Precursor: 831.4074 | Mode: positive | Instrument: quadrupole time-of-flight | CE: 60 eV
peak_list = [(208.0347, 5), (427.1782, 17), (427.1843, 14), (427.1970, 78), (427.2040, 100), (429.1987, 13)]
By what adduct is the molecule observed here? [2M+Na]+
Formula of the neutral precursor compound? C25H28N2O3
